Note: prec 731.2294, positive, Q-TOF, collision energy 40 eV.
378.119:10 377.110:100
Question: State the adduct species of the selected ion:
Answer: [2M+Na]+
Question: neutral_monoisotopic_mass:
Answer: 354.1191
Question: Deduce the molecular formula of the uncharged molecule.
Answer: C17H17F3N2O3
